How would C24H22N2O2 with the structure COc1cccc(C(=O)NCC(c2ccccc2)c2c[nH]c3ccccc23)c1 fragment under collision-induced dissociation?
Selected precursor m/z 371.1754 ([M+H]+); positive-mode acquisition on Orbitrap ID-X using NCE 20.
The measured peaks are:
135.0441	74	C8H7O2+
220.1123	100	C16H14N+
254.1177	53	C16H16NO2+
